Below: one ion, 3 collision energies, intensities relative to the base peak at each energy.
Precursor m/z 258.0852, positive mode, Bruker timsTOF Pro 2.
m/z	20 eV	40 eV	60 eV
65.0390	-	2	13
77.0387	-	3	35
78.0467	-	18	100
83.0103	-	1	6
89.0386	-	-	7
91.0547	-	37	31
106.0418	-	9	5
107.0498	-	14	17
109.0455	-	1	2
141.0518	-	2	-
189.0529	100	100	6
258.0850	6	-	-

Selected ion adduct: [M+H]+. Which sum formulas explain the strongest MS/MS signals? 189.0529 C9H8F3O+, 107.0498 C7H7O+, 91.0547 C7H7+, 77.0387 C6H5+, 65.0390 C5H5+. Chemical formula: C11H10F3N3O. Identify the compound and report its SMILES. FC(F)(F)COc1cccc(Cn2ccnn2)c1. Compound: 1-{[3-(2,2,2-trifluoroethoxy)phenyl]methyl}-1H-1,2,3-triazole.
